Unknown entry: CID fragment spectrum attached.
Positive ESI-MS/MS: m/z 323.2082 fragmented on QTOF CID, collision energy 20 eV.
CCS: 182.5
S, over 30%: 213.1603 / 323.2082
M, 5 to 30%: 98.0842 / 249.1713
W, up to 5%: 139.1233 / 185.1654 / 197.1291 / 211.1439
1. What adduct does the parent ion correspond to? [M+H]+
2. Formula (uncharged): C16H26N4O3
3. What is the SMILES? C1CC1c1nc(CN2CCN(C(CC)C(=O)OCC)CC2)no1
